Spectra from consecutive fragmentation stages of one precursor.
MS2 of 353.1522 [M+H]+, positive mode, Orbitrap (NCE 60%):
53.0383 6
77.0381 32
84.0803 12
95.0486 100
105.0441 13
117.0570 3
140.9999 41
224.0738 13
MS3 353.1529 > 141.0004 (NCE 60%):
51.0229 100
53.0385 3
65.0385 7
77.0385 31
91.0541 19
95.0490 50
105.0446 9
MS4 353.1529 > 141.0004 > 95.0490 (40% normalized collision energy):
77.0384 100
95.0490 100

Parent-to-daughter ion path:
C17H25N2O4S+ -(C11H20N2O2)-> C6H5O2S+
Formula	C17H24N2O4S
Smiles	O=C(NCC1CCCO1)C1CCCCN1S(=O)(=O)c1ccccc1
